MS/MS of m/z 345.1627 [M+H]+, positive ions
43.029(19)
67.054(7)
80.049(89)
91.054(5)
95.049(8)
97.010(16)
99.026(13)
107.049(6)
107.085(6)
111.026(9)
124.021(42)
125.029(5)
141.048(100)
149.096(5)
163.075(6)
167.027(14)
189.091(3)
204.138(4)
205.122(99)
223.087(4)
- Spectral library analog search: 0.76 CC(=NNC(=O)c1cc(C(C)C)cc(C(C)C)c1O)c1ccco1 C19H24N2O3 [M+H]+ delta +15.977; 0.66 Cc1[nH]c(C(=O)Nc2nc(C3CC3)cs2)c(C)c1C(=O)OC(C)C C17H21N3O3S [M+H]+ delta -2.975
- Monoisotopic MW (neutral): 344.1558
- Candidate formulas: C19H24N2O2S (-1.2 ppm), C11H26ClFN6OS (-2.1 ppm), C14H24F4N2OS (+2.5 ppm); 30 CHNOPSFCl formulas within 5 ppm
- Predicted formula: C19H24N2O2S
- Formula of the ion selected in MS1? C19H25N2O2S+
- Fragment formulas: 205.122 C13H17O2+, 141.048 C6H9N2S+, 124.021 C6H6NS+
- Canonical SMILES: c1(O)c(C(=O)NN=Cc2sccc2C)cc(C(C)C)cc1C(C)C
- Which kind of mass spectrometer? Orbitrap ID-X
- CE: NCE 60
